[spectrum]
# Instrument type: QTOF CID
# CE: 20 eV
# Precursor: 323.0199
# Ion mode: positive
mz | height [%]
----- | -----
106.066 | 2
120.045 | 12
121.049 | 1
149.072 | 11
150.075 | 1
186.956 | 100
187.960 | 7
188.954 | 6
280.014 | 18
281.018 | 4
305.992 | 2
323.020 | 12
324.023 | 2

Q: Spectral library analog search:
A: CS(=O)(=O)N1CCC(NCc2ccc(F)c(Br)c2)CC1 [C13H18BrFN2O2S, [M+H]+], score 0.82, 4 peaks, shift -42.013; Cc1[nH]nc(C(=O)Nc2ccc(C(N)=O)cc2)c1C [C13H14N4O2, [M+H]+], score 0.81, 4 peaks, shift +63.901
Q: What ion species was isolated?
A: [M+H]+
Q: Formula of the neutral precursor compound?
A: C14H12BrFN2O
Q: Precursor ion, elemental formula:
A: C14H13BrFN2O+
Q: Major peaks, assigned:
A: 280.014 C13H12BrFN+, 186.956 C7H5BrF+, 149.072 C8H9N2O+, 120.045 C7H6NO+
Q: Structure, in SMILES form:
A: NC(=O)c1cccc(NCc2c(F)cccc2Br)c1
Q: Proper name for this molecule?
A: 3-{[(2-bromo-6-fluorophenyl)methyl]amino}benzamide
